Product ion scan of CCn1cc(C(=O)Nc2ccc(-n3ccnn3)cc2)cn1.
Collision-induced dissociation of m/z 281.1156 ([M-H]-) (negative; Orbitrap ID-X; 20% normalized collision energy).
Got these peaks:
281.1156 999 C14H13N6O-
95.0610 653 C5H7N2-
157.0403 525
131.0609 154
67.0296 131 C3H3N2-
253.1094 81
151.0514 44
